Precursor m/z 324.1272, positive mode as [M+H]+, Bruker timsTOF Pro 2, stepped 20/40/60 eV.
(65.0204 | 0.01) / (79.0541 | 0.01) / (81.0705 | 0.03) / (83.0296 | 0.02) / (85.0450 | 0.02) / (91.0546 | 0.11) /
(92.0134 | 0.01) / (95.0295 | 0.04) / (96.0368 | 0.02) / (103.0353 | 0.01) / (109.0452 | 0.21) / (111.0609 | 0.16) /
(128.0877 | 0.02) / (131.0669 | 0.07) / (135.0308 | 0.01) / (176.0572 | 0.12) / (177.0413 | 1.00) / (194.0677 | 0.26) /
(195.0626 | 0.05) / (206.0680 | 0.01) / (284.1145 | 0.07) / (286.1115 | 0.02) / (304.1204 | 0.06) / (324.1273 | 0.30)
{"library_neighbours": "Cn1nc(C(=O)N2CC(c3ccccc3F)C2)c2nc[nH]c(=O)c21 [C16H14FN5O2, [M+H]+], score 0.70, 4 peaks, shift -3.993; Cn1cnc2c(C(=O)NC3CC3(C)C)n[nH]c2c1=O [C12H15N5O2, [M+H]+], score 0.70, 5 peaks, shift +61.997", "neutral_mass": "323.1194", "candidate_formulas": "C14H15F2N5O2 (+1.7 ppm), C11H22ClN5O2S (+5.1 ppm), C13H19F2NO6 (+5.8 ppm), C15H24Cl2FNO (-6.1 ppm), C7H20F3N7S2 (+7.9 ppm); 44 CHNOPSFCl formulas within 10 ppm", "formula": "C14H15F2N5O2", "precursor_ion": "C14H16F2N5O2+", "groups": "amide; pyrazole; pyrimidine", "smiles": "Cn1cnc2c(C(=O)NCC34CCCC3C4(F)F)n[nH]c2c1=O"}
